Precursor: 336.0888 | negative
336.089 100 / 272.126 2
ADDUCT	[M-H]-
NEUTRAL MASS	337.0959
FORMULA	C14H18F3NO3S
PRECURSOR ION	C14H17F3NO3S-
SMILES	Cc1cc(C(F)(F)F)ccc1S(=O)(=O)NC1CCCOCC1
INSTRUMENT	Orbitrap ID-X
COLLISION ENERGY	NCE 20%
